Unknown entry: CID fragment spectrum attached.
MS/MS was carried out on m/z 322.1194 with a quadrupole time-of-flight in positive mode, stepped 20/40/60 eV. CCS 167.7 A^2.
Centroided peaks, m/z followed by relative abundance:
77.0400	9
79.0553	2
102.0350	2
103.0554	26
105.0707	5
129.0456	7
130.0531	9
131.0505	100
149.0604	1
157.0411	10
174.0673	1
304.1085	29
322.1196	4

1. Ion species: [M+H]+
2. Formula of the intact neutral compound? C18H15N3O3
3. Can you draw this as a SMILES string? O=C(O)c1ccc(CCNC(=O)c2ccc3nccnc3c2)cc1
